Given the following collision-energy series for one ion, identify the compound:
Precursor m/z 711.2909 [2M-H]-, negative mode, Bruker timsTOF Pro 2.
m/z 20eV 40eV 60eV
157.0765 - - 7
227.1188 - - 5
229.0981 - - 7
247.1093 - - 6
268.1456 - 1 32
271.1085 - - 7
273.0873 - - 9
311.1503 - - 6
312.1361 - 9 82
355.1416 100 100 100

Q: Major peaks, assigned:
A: 355.1416 C18H19N4O4-
Q: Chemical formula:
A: C18H20N4O4
Q: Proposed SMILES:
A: Cc1cc(C(=O)Nc2ccc(C(=O)N3CCC(C(=O)O)CC3)cc2)n[nH]1
